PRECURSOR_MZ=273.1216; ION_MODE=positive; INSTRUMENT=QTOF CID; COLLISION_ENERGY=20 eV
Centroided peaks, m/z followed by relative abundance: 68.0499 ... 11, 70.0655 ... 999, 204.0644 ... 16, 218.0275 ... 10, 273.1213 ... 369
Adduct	[M+H]+
Neutral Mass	272.1136
Candidate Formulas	C15H19ClF2 (0.0 ppm), C13H15F3N2O (+2.5 ppm), C8H22ClN4O2P (-9.4 ppm); 27 CHNOPSFCl formulas within 10 ppm
Formula	C13H15F3N2O
Smiles	O=C(Nc1cccc(CC(F)(F)F)c1)C1CCCN1
